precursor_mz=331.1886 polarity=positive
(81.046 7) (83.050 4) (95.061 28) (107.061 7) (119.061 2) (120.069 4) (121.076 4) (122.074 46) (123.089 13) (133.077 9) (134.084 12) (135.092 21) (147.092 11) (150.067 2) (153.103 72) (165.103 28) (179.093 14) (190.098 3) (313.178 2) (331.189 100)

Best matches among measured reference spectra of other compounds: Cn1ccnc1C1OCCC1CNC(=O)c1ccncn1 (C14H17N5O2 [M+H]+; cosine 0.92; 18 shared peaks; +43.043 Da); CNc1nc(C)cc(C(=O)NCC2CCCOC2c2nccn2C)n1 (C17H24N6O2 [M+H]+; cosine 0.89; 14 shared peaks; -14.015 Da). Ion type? [M+H]+. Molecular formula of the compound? C16H22N6O2. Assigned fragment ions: 165.103 C9H13N2O+, 153.103 C8H13N2O+, 95.061 C5H7N2+. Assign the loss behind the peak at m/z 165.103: C7H10N4O. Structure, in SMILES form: CNc1nc(C)cc(C(=O)NCC2CCOC2c2nccn2C)n1. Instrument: Bruker timsTOF Pro 2. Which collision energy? 20/40/60 eV combined. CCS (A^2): 183.2.
